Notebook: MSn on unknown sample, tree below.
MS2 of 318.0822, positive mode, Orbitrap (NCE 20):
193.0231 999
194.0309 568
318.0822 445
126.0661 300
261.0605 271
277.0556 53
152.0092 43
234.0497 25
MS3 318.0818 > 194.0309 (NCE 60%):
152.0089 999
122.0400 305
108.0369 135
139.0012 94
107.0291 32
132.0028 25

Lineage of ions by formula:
C14H13FN5OS+ -(C5H6N3O)-> C9H7FN2S+
Adduct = [M+H]+
Formula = C14H12FN5OS
Smiles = CC(=NNc1nc(-c2ccc(F)cc2)cs1)c1nonc1C
